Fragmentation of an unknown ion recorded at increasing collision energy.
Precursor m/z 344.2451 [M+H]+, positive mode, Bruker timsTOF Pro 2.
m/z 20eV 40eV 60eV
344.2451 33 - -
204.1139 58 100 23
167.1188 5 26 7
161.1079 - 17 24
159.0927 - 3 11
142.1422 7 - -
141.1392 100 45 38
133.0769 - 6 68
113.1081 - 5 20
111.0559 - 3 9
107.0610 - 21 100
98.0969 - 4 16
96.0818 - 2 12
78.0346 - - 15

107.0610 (C6H7N2+) becomes the base peak at high energy, while 141.1392 (C8H17N2+) holds that role at low energy.
Question: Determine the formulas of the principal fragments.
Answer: 204.1139 C11H14N3O+, 167.1188 C9H15N2O+, 161.1079 C10H13N2+, 159.0927 C10H11N2+, 141.1392 C8H17N2+, 133.0769 C8H9N2+, 113.1081 C6H13N2+, 107.0610 C6H7N2+
Question: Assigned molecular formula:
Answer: C19H29N5O
Question: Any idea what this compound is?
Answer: 9-methyl-N-[1-(pyridin-2-yl)piperidin-4-yl]-3,9-diazabicyclo[4.2.1]nonane-3-carboxamide
Question: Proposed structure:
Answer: CN1C2CCC1CN(C(=O)NC1CCN(c3ccccn3)CC1)CC2
